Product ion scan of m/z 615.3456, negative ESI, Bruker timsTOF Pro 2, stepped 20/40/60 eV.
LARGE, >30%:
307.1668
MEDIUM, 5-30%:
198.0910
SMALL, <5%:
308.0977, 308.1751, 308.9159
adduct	[2M-H]-
formula	C17H20N6
precursor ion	C34H39N12-
rdbe	11
smiles	CCn1cc(CNc2cccc(-c3nc(C4CC4)n[nH]3)c2)cn1
